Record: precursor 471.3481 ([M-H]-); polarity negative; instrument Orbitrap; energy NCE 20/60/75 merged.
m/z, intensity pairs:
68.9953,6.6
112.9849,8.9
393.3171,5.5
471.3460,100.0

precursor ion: C30H47O4-
fragments: 393.3171 C28H41O-
formula: C30H48O4
class: Prenol lipids / Triterpenoids
smiles: C1C=C2C3CC(C)(C)CCC3(C(=O)O)CCC2(C)C2(C)CCC3C(C)(C)C(O)C(O)CC3(C)C12
name: Maslinic acid
reported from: Olea europaea, Eriobotrya japonica and others
